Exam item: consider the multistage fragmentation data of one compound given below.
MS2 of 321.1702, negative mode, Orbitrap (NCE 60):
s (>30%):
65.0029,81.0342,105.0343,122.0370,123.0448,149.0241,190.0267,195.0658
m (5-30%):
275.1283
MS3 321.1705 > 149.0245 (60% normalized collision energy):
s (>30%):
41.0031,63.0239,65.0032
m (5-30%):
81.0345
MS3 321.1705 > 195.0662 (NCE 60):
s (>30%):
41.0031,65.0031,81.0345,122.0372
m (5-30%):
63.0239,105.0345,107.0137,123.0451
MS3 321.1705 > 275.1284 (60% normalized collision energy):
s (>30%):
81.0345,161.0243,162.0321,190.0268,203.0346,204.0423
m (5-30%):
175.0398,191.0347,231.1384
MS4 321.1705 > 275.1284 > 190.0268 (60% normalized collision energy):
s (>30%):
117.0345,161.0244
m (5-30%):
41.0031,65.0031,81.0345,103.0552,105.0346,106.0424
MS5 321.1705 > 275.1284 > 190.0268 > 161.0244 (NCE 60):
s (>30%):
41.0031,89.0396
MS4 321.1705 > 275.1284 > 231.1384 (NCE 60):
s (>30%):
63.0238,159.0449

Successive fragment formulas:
C18H25O5- -(C10H20O2)-> C8H5O3-
C18H25O5- -(C8H14O)-> C10H11O4-
C18H25O5- -(C2H6O)-> C16H19O4- -(C6H13)-> C10H6O4- -(CHO)-> C9H5O3-
C18H25O5- -(C2H6O)-> C16H19O4- -(CO2)-> C15H19O2-
1. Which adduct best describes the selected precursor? [M-H]-
2. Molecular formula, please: C18H26O5
3. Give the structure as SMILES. CCCCCCCC(=O)c1c(O)cc(O)cc1CC(=O)OCC
4. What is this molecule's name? Cytosporone b
5. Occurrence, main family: Diaporthaceae
